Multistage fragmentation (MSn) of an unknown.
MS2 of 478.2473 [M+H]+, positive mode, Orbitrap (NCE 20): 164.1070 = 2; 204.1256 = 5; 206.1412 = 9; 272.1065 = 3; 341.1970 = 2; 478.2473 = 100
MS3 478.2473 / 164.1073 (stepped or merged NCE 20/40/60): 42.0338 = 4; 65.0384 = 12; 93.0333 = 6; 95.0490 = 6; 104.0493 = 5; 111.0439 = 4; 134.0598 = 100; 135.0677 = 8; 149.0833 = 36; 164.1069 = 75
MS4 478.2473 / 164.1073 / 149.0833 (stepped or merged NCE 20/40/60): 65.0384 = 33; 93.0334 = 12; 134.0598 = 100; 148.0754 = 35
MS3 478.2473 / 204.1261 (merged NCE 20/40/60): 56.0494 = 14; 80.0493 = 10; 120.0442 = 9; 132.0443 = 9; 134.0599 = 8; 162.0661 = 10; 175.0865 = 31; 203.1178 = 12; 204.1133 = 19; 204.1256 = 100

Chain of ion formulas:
C23H36N5O4S+, minus C13H22N4O3S gives C10H14NO+, minus CH3 gives C9H11NO+
C23H36N5O4S+, minus C11H20N3O3S gives C12H16N2O+
1. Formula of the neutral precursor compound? C23H35N5O4S
2. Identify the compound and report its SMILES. CCCCNC(=O)c1cn(CCC)nc1S(=O)(=O)N1CCN(c2ccccc2OCC)CC1
